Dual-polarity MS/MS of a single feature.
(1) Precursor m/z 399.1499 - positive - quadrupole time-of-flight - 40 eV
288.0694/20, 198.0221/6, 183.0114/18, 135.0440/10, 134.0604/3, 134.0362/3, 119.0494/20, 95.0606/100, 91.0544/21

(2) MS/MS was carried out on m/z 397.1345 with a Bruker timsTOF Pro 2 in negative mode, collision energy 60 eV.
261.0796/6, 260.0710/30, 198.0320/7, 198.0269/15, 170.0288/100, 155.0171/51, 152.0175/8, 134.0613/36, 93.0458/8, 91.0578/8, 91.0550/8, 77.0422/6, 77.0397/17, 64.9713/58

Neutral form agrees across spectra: 398.1426 from 399.1499 as [M+H]+, 398.1418 from 397.1345 as [M-H]-.
formula	C20H22N4O3S
fragments	from the [M-H]- precursor, 170.0288 C7H8NO2S-; 155.0171 C7H7O2S-; 134.0613 C8H8NO-; 77.0397 C6H5-; 64.9713 HO2S-
smiles	Cc1ccc(S(=O)(=O)NCc2ccccc2)cc1C(=O)NC(C)c1ncc[nH]1
